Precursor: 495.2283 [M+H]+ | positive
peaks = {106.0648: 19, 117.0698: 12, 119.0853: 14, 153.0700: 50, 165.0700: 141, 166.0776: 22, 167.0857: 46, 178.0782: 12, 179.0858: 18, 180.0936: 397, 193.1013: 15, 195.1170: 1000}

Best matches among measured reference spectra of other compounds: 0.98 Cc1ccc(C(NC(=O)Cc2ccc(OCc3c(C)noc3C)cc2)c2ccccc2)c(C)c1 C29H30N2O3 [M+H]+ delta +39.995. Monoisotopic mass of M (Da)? 494.2206. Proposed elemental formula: C31H30N2O4. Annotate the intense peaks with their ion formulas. 195.1170 C15H15+; 180.0936 C14H12+. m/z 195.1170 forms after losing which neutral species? C16H16N2O4. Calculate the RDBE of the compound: 18. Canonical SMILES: c1(C)onc(C)c1C(O)c1cc2cc(CC(=O)NC(c3ccccc3)c3ccc(C)cc3C)ccc2o1. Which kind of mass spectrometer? Orbitrap ID-X. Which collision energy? NCE 15/20/60 merged.
